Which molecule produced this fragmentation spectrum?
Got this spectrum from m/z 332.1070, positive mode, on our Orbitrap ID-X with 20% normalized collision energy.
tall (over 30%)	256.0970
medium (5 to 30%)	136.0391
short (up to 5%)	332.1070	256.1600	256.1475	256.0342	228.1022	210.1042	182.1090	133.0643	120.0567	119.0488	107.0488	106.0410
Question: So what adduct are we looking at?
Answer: [M+H]+
Question: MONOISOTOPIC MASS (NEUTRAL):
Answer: 331.0991
Question: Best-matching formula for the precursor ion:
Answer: C16H18N3O3S+
Question: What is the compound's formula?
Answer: C16H17N3O3S
Question: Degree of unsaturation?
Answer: 10
Question: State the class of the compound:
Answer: Nitrobenzenes
Question: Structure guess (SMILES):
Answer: N=C(N)SCCc1ccc(OCc2ccc([N+](=O)[O-])cc2)cc1
